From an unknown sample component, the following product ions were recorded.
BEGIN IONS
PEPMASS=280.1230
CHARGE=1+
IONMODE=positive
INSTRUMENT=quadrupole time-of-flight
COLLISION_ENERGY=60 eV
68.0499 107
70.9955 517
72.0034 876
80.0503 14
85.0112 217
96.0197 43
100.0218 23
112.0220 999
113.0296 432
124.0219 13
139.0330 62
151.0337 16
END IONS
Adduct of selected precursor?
[M+H]+
Main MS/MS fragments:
139.0330 C6H7N2S+, 113.0296 C5H7NS+, 112.0220 C5H6NS+, 96.0197 C3H2N3O+
Q: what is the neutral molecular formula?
C12H17N5OS
Rings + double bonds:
7
Deduced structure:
Cc1csc(CNC(=O)c2cn(C(C)(C)C)nn2)n1
